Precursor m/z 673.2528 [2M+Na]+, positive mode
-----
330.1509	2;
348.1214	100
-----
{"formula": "C19H19NO4", "precursor_ion": "C38H38N2NaO8+", "instrument": "Bruker timsTOF Pro 2", "collision_energy": "20 eV", "ccs": "259.4"}
